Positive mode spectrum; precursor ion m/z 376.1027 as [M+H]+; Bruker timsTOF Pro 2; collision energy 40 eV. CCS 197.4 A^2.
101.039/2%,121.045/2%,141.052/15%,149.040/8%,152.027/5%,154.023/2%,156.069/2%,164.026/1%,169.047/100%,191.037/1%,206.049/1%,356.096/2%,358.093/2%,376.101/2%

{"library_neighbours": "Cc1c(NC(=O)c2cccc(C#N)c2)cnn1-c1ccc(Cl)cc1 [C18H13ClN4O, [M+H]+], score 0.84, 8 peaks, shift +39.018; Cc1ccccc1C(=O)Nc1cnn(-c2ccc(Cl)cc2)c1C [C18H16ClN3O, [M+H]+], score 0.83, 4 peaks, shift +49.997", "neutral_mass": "375.0950", "candidate_formulas": "C19H16ClF2N3O (+1.1 ppm), C12H26NO6PS2 (+4.0 ppm), C17H20F3NOS2 (+4.2 ppm), C15H22Cl2F3NO2 (-6.8 ppm), C9H19F6N5S2 (-8.5 ppm); 130 CHNOPSFCl formulas within 10 ppm", "formula": "C19H16ClF2N3O", "fragments": "169.047 C9H7F2O+; 149.040 C9H6FO+; 141.052 C8H7F2+", "smiles": "Cc1c(NC(=O)c2ccc(C(C)(F)F)cc2)cnn1-c1ccc(Cl)cc1"}
